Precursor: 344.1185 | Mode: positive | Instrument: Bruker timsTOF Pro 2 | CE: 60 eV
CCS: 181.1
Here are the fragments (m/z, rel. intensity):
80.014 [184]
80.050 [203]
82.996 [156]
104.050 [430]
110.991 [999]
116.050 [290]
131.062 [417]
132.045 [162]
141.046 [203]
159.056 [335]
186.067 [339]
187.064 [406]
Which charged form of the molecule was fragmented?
[M+H]+
Elemental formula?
C16H17N5O2S
Give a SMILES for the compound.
Cc1noc2ncnc(N3CCC(NC(=O)c4ccsc4)CC3)c12
